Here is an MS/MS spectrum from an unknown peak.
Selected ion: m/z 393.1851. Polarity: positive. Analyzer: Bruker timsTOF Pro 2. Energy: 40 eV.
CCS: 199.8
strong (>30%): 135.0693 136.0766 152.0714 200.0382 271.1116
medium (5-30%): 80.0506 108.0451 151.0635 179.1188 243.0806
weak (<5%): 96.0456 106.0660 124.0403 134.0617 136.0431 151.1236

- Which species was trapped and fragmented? [M+H]+
- What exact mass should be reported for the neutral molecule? 392.1770
- Elemental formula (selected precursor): C20H29N2O4S+
- Fragment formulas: 200.0382 C8H10NO3S+, 152.0714 C8H10NO2+, 151.0635 C8H9NO2+, 136.0766 C8H10NO+, 135.0693 C8H9NO+, 108.0451 C6H6NO+, 80.0506 C5H6N+
- Peak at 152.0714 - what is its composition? C8H10NO2+
- The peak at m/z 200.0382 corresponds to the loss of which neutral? C12H19NO
- Neutral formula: C20H28N2O4S
- how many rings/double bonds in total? 8
- Functional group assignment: sulfonamide; benzene ring; pyridine
- SMILES: CCN(CC)S(=O)(=O)c1ccc(=O)n(CCCOc2cc(C)ccc2C)c1
